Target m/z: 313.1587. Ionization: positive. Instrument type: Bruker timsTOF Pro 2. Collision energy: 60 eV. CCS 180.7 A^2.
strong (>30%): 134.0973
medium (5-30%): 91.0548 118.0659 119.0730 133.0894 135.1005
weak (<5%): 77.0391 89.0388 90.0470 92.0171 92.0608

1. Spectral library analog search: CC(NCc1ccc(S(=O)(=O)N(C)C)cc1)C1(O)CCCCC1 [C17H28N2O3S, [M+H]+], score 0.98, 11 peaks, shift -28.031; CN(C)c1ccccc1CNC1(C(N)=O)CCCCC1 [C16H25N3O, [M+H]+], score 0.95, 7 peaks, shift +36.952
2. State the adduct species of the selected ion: [M+H]+
3. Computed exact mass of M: 312.1508
4. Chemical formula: C15H24N2O3S
5. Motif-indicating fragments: 91.0548 = benzyl/tropylium
6. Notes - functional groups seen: secondary amine; sulfonamide; benzene ring
7. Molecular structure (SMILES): CC(NCc1ccc(S(=O)(=O)N(C)C)cc1)C1CCCO1
